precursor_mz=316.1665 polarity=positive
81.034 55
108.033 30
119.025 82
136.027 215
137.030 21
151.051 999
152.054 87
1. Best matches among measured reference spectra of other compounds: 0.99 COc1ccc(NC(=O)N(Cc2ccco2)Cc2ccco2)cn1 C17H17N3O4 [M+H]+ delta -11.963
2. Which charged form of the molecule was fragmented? [M+H]+
3. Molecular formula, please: C17H21N3O3
4. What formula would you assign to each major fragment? 151.051 C7H7N2O2+, 136.027 C6H4N2O2+, 119.025 C6H3N2O+, 108.033 C5H4N2O+, 81.034 C5H5O+
5. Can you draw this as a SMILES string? COc1ccc(NC(=O)N(Cc2ccco2)C2CCCC2)cn1
6. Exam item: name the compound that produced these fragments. 3-cyclopentyl-3-[(furan-2-yl)methyl]-1-(6-methoxypyridin-3-yl)urea
7. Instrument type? Bruker timsTOF Pro 2
8. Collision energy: 40 eV
9. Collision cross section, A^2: 178.6
